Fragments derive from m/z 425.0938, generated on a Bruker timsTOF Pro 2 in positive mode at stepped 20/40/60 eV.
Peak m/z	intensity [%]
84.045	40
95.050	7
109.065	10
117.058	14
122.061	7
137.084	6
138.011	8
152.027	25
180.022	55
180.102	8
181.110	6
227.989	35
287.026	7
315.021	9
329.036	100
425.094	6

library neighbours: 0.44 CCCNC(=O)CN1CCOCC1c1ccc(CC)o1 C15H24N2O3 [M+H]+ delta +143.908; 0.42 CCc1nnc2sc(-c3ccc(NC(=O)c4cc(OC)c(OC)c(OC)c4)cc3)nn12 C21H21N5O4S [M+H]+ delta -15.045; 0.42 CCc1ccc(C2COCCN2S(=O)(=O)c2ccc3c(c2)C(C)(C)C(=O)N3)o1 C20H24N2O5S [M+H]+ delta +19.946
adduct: [M+H]+
neutral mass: 424.0860
formula: C19H21ClN2O5S
smiles: CCc1ccc(C2COCCN2S(=O)(=O)c2cc3c(cc2Cl)CCC(=O)N3)o1
